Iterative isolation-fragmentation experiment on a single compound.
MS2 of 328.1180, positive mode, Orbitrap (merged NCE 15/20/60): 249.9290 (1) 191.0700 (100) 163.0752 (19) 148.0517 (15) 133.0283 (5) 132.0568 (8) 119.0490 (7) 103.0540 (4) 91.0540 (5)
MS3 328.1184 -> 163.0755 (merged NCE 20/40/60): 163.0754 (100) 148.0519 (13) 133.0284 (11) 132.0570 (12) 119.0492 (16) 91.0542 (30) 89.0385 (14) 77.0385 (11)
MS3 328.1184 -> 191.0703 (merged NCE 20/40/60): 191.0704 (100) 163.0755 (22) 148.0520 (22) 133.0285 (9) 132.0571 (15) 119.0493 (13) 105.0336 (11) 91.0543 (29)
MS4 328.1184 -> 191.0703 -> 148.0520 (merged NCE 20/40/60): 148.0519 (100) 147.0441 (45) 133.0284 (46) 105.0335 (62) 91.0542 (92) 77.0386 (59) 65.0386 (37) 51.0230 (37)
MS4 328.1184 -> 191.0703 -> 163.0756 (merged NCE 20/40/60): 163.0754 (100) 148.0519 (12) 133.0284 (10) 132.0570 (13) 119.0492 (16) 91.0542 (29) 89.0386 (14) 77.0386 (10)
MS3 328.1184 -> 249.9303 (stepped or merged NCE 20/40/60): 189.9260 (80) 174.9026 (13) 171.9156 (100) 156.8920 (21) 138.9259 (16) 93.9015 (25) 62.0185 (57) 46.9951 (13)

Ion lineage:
C18H18NO5+ -(C8H7NO3)-> C10H11O2+
C18H18NO5+ -(C7H7NO2)-> C11H11O3+ -(C2H3O)-> C9H8O2+
C18H18NO5+ -(C7H7NO2)-> C11H11O3+ -(CO)-> C10H11O2+
1. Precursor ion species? [M+H]+
2. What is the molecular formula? C18H17NO5
3. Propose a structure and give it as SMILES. COc1ccc(C=CC(=O)Nc2ccccc2C(=O)O)cc1OC
4. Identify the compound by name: tranilast
